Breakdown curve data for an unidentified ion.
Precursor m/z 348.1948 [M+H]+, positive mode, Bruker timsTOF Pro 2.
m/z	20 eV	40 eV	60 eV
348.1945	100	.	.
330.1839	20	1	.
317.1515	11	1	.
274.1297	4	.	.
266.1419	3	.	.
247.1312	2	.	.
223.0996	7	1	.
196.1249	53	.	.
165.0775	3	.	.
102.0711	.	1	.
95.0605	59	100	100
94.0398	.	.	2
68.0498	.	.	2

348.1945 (C16H23FN7O+) rules the low-energy spectrum, and 95.0605 (C5H7N2+) rules the high-energy one.
formula	C16H22FN7O
smiles	CN(CC1CC(F)CN1Cc1ccnn1C)C(=O)c1nccnc1N
